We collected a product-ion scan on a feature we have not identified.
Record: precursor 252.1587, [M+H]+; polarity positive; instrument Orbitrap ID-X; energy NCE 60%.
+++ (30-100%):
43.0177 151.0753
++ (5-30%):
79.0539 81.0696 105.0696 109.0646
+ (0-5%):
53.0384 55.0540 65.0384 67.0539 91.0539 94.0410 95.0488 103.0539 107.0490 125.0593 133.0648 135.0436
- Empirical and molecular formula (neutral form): C14H21NO3
- 2D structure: Cc1oc(C(C)C)cc1C(=O)NCC1CCCO1
